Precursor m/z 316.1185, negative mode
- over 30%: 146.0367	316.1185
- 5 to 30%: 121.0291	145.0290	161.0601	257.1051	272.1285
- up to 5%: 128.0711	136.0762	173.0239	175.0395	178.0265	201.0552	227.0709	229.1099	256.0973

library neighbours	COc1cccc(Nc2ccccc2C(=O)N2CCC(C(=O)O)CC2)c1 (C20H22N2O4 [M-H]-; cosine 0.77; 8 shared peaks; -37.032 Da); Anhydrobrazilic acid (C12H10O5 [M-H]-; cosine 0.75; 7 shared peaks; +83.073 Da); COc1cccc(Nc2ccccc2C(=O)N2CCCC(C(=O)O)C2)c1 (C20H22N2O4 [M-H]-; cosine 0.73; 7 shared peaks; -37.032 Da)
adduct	[M-H]-
formula	C17H19NO5
neutral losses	CO2 (carbon dioxide) to 272.1285
smiles	COc1ccc2c(c1)C=C(C(=O)N1CCC(C(=O)O)CC1)CO2
instrument	Orbitrap ID-X
collision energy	stepped or merged NCE 20/45/60
